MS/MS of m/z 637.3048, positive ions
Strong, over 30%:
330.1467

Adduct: [2M+Na]+
Formula: C20H21NO2
Precursor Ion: C40H42N2NaO4+
Fragments: 330.1467 C20H21NNaO2+
Instrument: Bruker timsTOF Pro 2
Collision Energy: 40 eV
Ccs: 263.9
